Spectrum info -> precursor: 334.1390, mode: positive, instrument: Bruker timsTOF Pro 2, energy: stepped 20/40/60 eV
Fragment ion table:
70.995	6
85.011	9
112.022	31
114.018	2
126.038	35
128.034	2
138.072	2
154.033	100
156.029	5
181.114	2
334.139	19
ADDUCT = [M+H]+
NEUTRAL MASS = 333.1311
PRECURSOR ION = C17H21FN3OS+
FORMULA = C17H20FN3OS
SMILES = Cc1nc(CCC(=O)N2CCN(c3ccc(F)cc3)CC2)cs1
NAME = 1-[4-(4-fluorophenyl)piperazin-1-yl]-3-(2-methyl-1,3-thiazol-4-yl)propan-1-one
